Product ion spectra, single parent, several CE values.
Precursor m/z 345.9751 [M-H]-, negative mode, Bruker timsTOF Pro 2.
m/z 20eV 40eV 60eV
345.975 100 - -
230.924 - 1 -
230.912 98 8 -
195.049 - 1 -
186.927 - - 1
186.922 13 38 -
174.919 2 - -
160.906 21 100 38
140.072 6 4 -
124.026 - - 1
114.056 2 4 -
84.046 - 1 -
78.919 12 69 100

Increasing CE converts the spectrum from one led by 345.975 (C12H13BrNO4S-) to one led by 78.919 (Br-).
- Give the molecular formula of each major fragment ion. 230.912 C7H4BrO2S-; 186.922 C6H4BrS-; 160.906 C4H2BrS-; 78.919 Br-
- Which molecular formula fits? C12H14BrNO4S
- Identified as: (2S)-3-(3-bromothiophen-2-yl)-2-{[(2S)-oxolan-2-yl]formamido}propanoic acid
- Top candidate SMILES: O=C(O)C(Cc1sccc1Br)NC(=O)C1CCCO1
